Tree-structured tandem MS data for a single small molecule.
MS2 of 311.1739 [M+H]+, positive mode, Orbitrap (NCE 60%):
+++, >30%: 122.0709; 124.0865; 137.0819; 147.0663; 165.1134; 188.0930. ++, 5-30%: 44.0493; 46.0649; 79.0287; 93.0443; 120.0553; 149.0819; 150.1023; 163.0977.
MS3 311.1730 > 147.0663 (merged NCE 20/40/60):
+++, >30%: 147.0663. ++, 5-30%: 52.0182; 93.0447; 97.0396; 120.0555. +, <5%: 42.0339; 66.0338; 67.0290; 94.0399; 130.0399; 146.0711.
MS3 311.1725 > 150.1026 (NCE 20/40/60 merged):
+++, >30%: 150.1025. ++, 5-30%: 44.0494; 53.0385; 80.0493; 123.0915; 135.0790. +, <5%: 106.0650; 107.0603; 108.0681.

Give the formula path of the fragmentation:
C15H19N8+ -(C8H12N4)-> C7H7N4+
C15H19N8+ -(C7H7N5)-> C8H12N3+
Top-ranked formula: C15H18N8
Inferred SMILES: CN(C)c1ccc(N2CCN(c3nccnc3C#N)CC2)nn1
